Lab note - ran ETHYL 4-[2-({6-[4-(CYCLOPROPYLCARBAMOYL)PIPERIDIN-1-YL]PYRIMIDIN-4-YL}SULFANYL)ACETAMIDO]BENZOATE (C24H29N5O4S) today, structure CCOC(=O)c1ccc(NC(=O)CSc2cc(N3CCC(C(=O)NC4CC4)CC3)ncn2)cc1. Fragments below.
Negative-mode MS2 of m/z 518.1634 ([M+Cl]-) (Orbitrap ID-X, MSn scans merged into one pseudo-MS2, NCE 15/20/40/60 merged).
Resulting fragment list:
<p m="135.030" h="40"/>
<p m="140.028" h="32"/>
<p m="166.007" h="40"/>
<p m="181.032" h="38"/>
<p m="221.027" h="54"/>
<p m="257.103" h="42"/>
<p m="317.106" h="78"/>
<p m="482.185" h="100"/>
